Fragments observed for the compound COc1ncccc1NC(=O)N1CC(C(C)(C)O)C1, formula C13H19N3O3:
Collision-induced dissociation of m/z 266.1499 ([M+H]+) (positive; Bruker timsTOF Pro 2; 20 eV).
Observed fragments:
dominant [above 30% of base peak]: 151.051 [C7H7N2O2+] / 266.151 [C13H20N3O3+]
intermediate [5-30%]: 116.108 [C6H14NO+] / 180.078 [C8H10N3O2+]
minor [below 5%]: 136.028 [C6H4N2O2+]
Collision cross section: 167.3
